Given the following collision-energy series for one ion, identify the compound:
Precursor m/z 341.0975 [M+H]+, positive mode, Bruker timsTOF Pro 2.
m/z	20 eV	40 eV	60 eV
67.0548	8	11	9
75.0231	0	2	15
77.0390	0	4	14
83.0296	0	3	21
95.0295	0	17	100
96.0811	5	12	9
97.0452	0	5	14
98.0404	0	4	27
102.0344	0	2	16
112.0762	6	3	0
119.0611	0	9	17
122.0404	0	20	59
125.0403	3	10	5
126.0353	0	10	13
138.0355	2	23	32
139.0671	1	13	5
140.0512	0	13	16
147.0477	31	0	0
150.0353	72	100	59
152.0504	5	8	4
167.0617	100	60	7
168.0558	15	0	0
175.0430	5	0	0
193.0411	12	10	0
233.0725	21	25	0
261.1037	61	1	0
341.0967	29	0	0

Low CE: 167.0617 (C8H8FN2O+) most intense. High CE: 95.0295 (C6H4F+) most intense.
1. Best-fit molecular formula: C15H17FN2O4S
2. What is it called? 3-[(3-fluorophenoxy)methyl]-5-{[1-(methanesulfonylmethyl)cyclopropyl]methyl}-1,2,4-oxadiazole
3. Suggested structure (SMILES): CS(=O)(=O)CC1(Cc2nc(COc3cccc(F)c3)no2)CC1
